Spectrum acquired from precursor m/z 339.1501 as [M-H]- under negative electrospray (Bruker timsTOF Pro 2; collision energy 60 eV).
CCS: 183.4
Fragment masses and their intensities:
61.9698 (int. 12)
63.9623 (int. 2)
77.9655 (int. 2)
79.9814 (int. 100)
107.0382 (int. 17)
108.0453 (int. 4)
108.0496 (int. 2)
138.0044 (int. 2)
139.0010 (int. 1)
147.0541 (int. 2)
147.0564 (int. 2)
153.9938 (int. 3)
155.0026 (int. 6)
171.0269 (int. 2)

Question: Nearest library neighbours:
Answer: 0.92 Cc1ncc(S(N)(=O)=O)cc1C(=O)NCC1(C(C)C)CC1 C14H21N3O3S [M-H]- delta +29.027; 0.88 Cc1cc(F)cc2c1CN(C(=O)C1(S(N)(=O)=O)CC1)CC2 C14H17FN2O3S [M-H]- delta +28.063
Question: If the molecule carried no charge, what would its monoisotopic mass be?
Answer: 340.1569
Question: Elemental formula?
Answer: C15H24N4O3S
Question: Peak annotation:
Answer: 79.9814 H2NO2S-, 61.9698 NOS-
Question: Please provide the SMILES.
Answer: CCCN1CCCC1CNC(=O)c1cc(S(N)(=O)=O)cnc1C
